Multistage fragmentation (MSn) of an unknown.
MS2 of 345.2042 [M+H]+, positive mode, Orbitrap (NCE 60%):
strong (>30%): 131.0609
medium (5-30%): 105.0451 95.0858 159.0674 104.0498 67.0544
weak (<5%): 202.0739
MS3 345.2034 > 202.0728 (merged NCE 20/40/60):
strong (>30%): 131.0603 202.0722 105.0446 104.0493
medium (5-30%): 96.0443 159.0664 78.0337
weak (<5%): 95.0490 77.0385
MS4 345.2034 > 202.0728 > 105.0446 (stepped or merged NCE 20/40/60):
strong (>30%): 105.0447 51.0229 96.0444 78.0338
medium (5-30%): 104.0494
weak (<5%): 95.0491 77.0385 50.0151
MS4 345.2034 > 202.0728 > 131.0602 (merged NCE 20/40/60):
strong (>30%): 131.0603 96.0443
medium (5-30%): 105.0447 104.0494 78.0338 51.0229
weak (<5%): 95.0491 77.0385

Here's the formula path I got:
C17H25N6O2+ -(C8H17NO)-> C9H8N5O+ -(C3H3N3O)-> C6H5N2+
C17H25N6O2+ -(C8H17NO)-> C9H8N5O+ -(CHN3O)-> C8H7N2+
{"formula": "C17H24N6O2", "smiles": "COCCC1(NC(=O)NCc2nc(-c3ccccn3)n[nH]2)CCCC1"}
